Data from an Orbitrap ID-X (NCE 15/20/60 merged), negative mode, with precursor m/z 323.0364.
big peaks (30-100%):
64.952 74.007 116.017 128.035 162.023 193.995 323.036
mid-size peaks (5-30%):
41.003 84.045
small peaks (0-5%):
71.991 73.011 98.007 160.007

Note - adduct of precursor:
[M-H]-
Give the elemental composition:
C10H16N2O6S2
What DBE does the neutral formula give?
4
Can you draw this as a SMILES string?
CC(=O)NC(CSSCC(NC(C)=O)C(=O)O)C(=O)O
Any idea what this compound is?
N,N'-Diacetyl-L-cystine
